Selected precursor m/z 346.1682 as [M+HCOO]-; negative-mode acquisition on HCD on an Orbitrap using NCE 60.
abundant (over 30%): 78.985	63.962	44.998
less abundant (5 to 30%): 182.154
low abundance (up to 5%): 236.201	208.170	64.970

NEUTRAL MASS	301.1712
FORMULA	C15H27NO3S
FRAGMENTS	182.154 C11H20NO-, 78.985 CH3O2S-, 63.962 O2S-
GROUPS	amide, sulfone
SMILES	CCCCC1CCC(C(=O)NC2CCS(=O)(=O)C2)CC1
